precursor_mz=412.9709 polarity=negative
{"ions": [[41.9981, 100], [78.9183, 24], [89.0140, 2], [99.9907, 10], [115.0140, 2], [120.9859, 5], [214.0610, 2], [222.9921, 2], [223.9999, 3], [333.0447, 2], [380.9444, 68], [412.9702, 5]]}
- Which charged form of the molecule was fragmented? [M-H]-
- Formula: C14H12BrFN4O3S
- Annotate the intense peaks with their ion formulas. 380.9444 C13H7BrFN4O2S-, 223.9999 C7H4N4O3S-, 99.9907 C2N2O3-, 78.9183 Br-, 41.9981 CNO-
- Which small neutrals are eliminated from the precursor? CH4O (methanol) to 380.9444
- Tentative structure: C(Sc1ncc(Br)c(C(=O)NNC(=O)OC)n1)c1ccc(F)cc1
- Instrument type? Orbitrap ID-X, MSn scans merged into one pseudo-MS2
- Collision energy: merged NCE 15/20/40/60
